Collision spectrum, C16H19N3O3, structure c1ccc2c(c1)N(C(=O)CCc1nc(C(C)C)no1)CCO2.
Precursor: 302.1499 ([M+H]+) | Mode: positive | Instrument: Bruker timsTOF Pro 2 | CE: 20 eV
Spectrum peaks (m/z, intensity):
125.036|100;167.082|51;302.151|17;218.081|7;136.077|4;100.040|2
